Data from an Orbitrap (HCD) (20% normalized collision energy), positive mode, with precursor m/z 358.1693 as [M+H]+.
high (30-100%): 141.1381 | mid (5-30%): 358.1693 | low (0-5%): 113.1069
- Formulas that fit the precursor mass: C14H28FNO6S (-0.3 ppm), C16H25FN3O3P (+0.7 ppm), C18H23N5OS (-0.9 ppm), C18H29ClNO2P (-1.2 ppm), C13H27NO10 (-4.1 ppm); 24 CHNOPSFCl formulas within 5 ppm
- Proposed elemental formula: C18H23N5OS
- Assign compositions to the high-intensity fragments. 141.1381 C8H17N2+
- Anyone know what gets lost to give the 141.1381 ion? C10H7N3OS
- Functional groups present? tertiary amine, urea, benzene ring, pyrrolidine
- Output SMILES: O=C(NCc1nnc(-c2ccccc2)s1)N1CCC(N2CCCC2)C1
